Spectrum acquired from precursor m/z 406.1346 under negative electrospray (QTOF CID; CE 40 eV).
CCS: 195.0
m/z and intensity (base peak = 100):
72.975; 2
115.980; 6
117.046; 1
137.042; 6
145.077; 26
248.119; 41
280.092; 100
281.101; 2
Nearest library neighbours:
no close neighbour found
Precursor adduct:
[M-H]-
neutral_monoisotopic_mass:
407.1416
Proposed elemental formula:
C21H21N5O2S
Assign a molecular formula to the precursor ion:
C21H20N5O2S-
Determine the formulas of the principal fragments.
280.092 C16H14N3S-; 248.119 C16H14N3-; 115.980 C3H2NO2S-
Number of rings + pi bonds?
14
Annotated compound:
1-(2-{[4-(3,4-dimethylphenyl)-5-phenyl-4H-1,2,4-triazol-3-yl]sulfanyl}acetyl)imidazolidin-2-one
Please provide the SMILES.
Cc1ccc(-n2c(SCC(=O)N3CCNC3=O)nnc2-c2ccccc2)cc1C
